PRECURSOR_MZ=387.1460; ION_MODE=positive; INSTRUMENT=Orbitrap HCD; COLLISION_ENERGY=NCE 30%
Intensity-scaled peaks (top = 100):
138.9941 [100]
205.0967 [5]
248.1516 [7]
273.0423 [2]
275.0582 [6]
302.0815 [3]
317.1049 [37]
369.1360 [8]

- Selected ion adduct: [M+H]+
- Formula: C21H23ClN2O3
- Functional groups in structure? amide; lactam; benzene ring; aryl chloride
- SMILES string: CCCN1C(=O)C(C)(C)COc2ccc(NC(=O)c3ccc(Cl)cc3)cc21
